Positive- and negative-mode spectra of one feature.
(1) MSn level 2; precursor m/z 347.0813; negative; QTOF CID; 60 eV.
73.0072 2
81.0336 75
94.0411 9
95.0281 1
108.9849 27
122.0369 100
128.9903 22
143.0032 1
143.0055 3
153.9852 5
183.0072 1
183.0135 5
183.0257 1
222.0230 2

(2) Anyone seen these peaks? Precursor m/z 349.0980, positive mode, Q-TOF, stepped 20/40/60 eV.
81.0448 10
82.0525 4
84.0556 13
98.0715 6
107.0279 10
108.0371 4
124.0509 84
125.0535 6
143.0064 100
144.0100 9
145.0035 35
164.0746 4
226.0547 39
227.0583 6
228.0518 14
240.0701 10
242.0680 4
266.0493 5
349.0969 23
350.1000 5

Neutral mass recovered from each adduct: 348.0886 from 347.0813 as [M-H]-, 348.0907 from 349.0980 as [M+H]+.
formula: C15H14ClFN6O
fragments: from the [M-H]- precursor, 128.9903 C6H3ClF-, 122.0369 C5H4N3O-, 108.9849 C6H2Cl-, 94.0411 C4H4N3-
smiles: Cc1n[nH]cc1NC(=O)Nc1ccnn1Cc1ccc(Cl)c(F)c1
name: 1-{1-[(4-chloro-3-fluorophenyl)methyl]-1H-pyrazol-5-yl}-3-(3-methyl-1H-pyrazol-4-yl)urea
